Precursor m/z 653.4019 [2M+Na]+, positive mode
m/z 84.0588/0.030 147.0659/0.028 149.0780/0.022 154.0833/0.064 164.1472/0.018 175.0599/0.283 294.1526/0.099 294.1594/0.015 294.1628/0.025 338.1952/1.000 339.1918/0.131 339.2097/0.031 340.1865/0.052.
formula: C17H25N5O
precursor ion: C34H50N10NaO2+
fragments: 338.1952 C17H25N5NaO+; 175.0599 C6H8N4NaO+
groups: urea, benzene ring
smiles: Cc1ccccc1C(C)(C)CNC(=O)NC(C)c1nncn1C
instrument: Bruker timsTOF Pro 2
collision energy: 60 eV
ccs: 250.1
